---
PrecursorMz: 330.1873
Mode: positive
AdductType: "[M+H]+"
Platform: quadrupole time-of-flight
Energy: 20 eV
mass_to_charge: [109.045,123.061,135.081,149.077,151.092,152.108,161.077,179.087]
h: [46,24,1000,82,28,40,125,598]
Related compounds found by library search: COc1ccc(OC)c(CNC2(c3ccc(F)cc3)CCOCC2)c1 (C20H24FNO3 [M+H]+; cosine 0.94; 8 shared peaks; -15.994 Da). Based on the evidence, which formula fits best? C20H24FNO2. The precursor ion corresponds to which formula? C20H25FNO2+. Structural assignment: COc1cc(CNC2(c3cccc(F)c3)CCOCC2)ccc1C.
